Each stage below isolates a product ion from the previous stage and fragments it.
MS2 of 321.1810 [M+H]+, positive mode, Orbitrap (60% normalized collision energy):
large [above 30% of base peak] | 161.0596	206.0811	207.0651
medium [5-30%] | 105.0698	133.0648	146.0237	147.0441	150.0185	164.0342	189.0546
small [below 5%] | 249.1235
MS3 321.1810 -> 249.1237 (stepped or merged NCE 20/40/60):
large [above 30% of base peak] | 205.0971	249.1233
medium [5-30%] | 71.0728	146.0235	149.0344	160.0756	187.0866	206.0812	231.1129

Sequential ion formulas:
C17H25N2O4+ -(C4H8O)-> C13H17N2O3+
Composition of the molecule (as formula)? C17H24N2O4. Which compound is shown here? 7,7-dimethyl-3-(5-methyl-1,4-oxazepane-4-carbonyl)-4H,5H,6H,7H,8H-furo[3,2-c]azepin-4-one. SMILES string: CC1CCOCCN1C(=O)c1coc2c1C(=O)NCC(C)(C)C2.
